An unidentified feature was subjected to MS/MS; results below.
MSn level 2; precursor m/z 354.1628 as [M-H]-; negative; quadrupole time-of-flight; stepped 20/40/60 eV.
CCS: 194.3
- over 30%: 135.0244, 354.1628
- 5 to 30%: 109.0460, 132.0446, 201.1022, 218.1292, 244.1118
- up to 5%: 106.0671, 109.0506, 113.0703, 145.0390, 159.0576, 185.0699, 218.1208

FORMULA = C20H22FN3O2
SMILES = NC(=O)C1CCCN1Cc1ccccc1NC(=O)Cc1cccc(F)c1
